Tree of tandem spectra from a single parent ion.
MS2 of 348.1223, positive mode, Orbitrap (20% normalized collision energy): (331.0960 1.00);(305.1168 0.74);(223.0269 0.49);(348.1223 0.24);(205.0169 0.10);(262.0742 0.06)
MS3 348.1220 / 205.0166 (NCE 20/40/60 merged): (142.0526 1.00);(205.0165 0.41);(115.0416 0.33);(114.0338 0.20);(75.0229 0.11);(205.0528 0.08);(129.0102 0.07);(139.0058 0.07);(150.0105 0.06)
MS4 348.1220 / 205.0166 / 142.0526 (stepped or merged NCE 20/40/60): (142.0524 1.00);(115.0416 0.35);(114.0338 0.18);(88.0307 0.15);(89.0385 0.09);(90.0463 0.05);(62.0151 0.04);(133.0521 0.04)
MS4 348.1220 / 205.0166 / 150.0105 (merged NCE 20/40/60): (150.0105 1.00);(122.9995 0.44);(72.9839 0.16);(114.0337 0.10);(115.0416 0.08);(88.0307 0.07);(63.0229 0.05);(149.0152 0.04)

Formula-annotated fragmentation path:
C16H19ClN5O2+, minus C6H13N3O gives C10H6ClN2O+, minus CClO gives C9H6N2+
C16H19ClN5O2+, minus C6H13N3O gives C10H6ClN2O+, minus C2HNO gives C8H5ClN+
By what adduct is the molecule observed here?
[M+H]+
Which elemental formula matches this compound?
C16H18ClN5O2
Any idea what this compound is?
4-[1-(4-chlorophenyl)-1H-pyrazole-3-carbonyl]-1,4-diazepane-1-carboxamide
What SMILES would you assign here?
NC(=O)N1CCCN(C(=O)c2ccn(-c3ccc(Cl)cc3)n2)CC1
